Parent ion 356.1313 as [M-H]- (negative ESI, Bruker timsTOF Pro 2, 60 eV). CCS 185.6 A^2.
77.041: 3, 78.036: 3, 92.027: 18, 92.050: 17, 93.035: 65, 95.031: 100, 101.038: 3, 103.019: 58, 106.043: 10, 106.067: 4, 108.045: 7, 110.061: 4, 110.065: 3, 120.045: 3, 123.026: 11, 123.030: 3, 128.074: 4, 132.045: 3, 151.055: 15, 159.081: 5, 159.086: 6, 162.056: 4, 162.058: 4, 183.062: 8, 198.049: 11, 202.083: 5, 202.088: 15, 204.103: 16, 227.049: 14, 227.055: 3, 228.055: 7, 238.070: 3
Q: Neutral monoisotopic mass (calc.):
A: 357.1376
Q: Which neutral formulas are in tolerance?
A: C20H20FNO4 (+2.6 ppm), C16H19N7OS (+3.9 ppm), C15H29ClFNOS2 (+6.3 ppm); 68 CHNOPSFCl formulas within 10 ppm
Q: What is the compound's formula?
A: C20H20FNO4
Q: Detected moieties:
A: carboxylic acid, amide, benzene ring, piperidine, aryl fluoride
Q: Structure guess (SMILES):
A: c1cc(COc2ccccc2C(=O)N2CCC(C(=O)O)CC2)ccc1F
